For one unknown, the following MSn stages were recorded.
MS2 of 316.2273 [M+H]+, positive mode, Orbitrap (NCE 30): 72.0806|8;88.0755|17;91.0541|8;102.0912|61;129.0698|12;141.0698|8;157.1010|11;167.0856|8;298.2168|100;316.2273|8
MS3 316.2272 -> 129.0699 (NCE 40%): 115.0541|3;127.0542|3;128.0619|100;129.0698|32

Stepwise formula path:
C20H30NO2+ -(C10H21NO2)-> C10H9+
{"formula": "C20H29NO2", "smiles": "CCN(CC#CCC(O)(c1ccccc1)C1CCCC1)CCO"}
